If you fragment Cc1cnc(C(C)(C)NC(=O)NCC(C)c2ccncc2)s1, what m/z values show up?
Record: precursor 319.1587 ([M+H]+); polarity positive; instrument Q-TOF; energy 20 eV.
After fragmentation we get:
'140.054': 999 | '157.080': 151 | '180.113': 137 | '120.082': 110 | '183.059': 84 | '137.108': 65 | '142.050': 59
Collision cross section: 169.1
